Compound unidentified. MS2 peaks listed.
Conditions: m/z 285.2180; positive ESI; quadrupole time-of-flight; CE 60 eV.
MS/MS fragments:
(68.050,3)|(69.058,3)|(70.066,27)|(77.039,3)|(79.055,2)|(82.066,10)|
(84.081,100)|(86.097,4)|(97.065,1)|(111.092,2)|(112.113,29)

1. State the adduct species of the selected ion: [M+H]+
2. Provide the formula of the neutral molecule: C15H28N2O3
3. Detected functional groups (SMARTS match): lactam, alcohol, tertiary amine
4. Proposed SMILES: CC(C)N1CCCC(N(C)C2(CO)CCOCC2)C1=O
